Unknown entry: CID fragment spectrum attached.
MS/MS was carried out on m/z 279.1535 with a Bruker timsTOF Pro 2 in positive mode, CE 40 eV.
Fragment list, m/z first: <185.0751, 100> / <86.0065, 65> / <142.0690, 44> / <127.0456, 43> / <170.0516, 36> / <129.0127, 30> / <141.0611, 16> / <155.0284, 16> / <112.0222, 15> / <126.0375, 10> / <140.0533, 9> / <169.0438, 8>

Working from [M+H]+: M = 279.1535 - 1.0073 = 278.1462 Da.
Candidate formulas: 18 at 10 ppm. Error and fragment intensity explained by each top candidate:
C12H23FN2O2S -0.7 ppm, 94%
C15H22N2OS +3.4 ppm, 100%
C12H26N2OS2 -8.7 ppm, 43%
C8H19FN8S +8.9 ppm, 52%
Of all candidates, C15H22N2OS explains the product ions best (+3.4 ppm, RDBE 6).
Taking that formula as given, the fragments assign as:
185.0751 C8H13N2OS+, loss of C7H10
170.0516 C7H10N2OS+, loss of C8H13
142.0690 C7H12NS+, loss of C8H11NO
127.0456 C6H9NS+, loss of C9H14NO
86.0065 C3H4NS+, loss of C12H19NO
Spectrum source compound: CC(C)(C)c1ncc(C(=O)NC(C2CC2)C2CC2)s1, C15H22N2OS.
